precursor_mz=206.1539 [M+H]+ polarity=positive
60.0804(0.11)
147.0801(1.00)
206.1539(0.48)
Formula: C13H19NO
Fragments: 147.0801 C10H11O+, 60.0804 C3H10N+
Smiles: CCCNC1CCc2c(O)cccc2C1
Instrument: Orbitrap ID-X
Collision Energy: NCE 20
